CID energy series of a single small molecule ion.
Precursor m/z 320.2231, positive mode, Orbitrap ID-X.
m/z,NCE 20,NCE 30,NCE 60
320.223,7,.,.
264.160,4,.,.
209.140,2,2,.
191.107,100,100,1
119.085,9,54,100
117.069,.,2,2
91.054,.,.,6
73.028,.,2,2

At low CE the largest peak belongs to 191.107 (C12H15O2+); by high CE, 119.085 (C9H11+) is largest.
The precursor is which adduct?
[M+H]+
Which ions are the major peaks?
191.107 C12H15O2+; 119.085 C9H11+
What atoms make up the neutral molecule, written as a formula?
C19H29NO3
Give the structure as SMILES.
Cc1cc(C2OCCO2)c(C)cc1CNC1CCOC(C)(C)C1
